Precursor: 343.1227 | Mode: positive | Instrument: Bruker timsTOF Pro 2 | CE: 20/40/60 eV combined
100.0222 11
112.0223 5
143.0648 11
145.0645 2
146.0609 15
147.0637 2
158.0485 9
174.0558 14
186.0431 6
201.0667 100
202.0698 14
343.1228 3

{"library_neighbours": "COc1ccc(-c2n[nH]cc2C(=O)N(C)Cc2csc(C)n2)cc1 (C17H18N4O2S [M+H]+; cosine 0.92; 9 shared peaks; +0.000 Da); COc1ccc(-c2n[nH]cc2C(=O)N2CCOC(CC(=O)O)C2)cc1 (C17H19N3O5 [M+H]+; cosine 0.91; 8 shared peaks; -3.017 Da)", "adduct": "[M+H]+", "neutral_mass": "342.1150", "candidate_formulas": "C17H18N4O2S (+1.1 ppm), C14H16F6N2O (-3.7 ppm), C11H23ClN4O4S (+7.5 ppm), C13H24ClFN2O3S (-7.6 ppm), C14H22N4O2S2 (-8.8 ppm); 77 CHNOPSFCl formulas within 10 ppm", "formula": "C17H18N4O2S", "smiles": "c1(C(=O)N(C)Cc2nc(C)cs2)c[nH]nc1-c1ccc(OC)cc1"}
